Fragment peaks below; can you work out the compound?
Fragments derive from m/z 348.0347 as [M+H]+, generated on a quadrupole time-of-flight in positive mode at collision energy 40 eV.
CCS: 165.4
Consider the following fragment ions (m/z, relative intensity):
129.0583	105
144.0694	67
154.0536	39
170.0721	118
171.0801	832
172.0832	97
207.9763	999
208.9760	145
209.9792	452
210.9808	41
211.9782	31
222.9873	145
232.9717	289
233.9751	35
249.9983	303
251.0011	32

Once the [M+H]+ adduct is accounted for, M = 348.0347 - 1.0073 = 347.0274 Da.
The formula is C15H14BrN3O2 (+1.4 ppm, RDBE 10).
The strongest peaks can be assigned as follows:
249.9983 C10H9BrN3+, loss of C5H6O2
207.9763 C9H7BrN+, loss of C6H8N2O2
170.0721 C10H8N3+, loss of C5H7BrO2
129.0583 C9H7N+, loss of C6H8BrN2O2
Fragment-to-structure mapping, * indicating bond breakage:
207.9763 *Cc1c[nH]c2ccc(Br)cc12
129.0583 *Cc1c[nH]c2ccc(*)cc12
Conclusion: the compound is Brc1ccc2[nH]cc(Cc3noc(C4CCOC4)n3)c2c1, formula C15H14BrN3O2.
